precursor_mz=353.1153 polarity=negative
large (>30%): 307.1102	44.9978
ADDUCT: [M+HCOO]-
FORMULA: C15H17FN2O4
GROUPS: amide; imide; methoxy; benzene ring; aryl fluoride
SMILES: COC(CNC(=O)CN1C(=O)CCC1=O)c1cccc(F)c1
INSTRUMENT: Orbitrap ID-X
COLLISION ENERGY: NCE 15
